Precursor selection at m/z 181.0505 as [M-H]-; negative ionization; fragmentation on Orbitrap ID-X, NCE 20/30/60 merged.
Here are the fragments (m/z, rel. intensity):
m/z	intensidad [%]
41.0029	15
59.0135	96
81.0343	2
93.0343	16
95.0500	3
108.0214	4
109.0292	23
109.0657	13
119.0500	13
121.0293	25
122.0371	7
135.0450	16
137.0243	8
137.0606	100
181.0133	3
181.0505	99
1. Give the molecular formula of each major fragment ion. 137.0606 C8H9O2-, 135.0450 C8H7O2-, 121.0293 C7H5O2-, 109.0657 C7H9O-, 109.0292 C6H5O2-, 93.0343 C6H5O-, 59.0135 C2H3O2-, 41.0029 C2HO-
2. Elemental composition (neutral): C9H10O4
3. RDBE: 5
4. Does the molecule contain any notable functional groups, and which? carboxylic acid, phenol, benzene ring
5. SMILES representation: O=C(O)CCc1ccc(O)c(O)c1
6. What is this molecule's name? Dihydrocaffeic acid
